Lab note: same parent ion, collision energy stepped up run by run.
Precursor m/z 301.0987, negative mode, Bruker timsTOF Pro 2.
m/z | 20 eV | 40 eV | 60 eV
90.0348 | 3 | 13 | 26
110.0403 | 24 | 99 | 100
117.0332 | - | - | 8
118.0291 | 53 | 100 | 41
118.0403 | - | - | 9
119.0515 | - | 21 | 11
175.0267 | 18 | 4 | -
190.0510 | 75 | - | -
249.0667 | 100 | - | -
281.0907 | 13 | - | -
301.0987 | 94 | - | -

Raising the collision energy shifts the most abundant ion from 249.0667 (C15H9N2O2-) to 110.0403 (C6H5FN-).
Which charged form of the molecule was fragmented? [M-H]-. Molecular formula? C16H15FN2O3. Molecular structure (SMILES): COc1ccccc1C(=O)NCC(=O)Nc1ccccc1F. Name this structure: N-(2-fluorophenyl)-2-[(2-methoxyphenyl)formamido]acetamide.
